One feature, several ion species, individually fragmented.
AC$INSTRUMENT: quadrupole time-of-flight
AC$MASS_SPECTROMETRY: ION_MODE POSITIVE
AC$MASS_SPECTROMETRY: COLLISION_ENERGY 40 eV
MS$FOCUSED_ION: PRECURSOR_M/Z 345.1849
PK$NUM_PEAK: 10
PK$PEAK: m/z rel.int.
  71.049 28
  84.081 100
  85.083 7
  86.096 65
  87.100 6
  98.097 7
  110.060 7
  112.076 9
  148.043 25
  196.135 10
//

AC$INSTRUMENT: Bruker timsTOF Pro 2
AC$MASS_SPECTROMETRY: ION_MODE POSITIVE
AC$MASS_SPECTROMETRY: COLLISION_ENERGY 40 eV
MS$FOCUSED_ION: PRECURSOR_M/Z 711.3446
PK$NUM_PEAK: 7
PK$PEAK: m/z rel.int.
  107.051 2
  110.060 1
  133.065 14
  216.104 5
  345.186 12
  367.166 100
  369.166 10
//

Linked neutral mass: 344.1776 from 345.1849 as [M+H]+, 344.1777 from 711.3446 as [2M+Na]+
State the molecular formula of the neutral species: C16H28N2O4S. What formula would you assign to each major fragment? from the [M+H]+ precursor, 196.135 C11H18NO2+; 148.043 C5H10NO2S+; 86.096 C5H12N+; 84.081 C5H10N+; 71.049 C4H7O+. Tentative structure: O=C(CC1CCCO1)N1CCC(S(=O)(=O)N2CCCCC2)CC1. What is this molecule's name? 2-(oxolan-2-yl)-1-[4-(piperidine-1-sulfonyl)piperidin-1-yl]ethan-1-one.
